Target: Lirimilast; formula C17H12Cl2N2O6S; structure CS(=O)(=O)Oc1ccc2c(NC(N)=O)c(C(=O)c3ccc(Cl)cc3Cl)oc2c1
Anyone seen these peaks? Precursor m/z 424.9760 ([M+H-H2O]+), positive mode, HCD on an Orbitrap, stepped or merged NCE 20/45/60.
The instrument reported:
**ABUNDANT [>30%]** 345.9919 [C16H9ClNO4S+]; 317.9967; 424.9779 [C17H11Cl2N2O5S+]
**LESS ABUNDANT [5-30%]** 283.0281 [C15H8ClN2O2+]; 346.9990 [C16H9Cl2N2O3+]; 316.9887 [C15H7Cl2N2O2+]; 255.0320
